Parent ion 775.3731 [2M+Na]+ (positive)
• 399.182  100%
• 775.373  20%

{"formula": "C19H25FN4O3", "instrument": "Bruker timsTOF Pro 2", "collision_energy": "20 eV", "ccs": "273.8"}
